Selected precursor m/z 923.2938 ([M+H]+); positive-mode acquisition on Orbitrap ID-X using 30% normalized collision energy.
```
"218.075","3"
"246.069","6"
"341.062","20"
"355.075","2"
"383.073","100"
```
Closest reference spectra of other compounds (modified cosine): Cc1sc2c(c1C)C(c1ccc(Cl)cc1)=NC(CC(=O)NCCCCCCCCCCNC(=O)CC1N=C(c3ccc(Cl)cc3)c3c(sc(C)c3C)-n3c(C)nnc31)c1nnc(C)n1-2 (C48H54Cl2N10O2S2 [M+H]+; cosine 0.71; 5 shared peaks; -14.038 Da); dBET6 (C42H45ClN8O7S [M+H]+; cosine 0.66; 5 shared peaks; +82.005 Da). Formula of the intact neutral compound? C46H47ClN8O9S. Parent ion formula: C46H48ClN8O9S+. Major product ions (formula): 341.062 C17H14ClN4S+. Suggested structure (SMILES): N1(C2CCC(=O)NC2=O)C(=O)c2cccc(NCCOCCOCCOCCOc3ccc(NC(=O)CC4N=C(c5ccc(Cl)cc5)c5c(sc(C)c5C)-n5c(C)nnc54)cc3)c2C1=O.
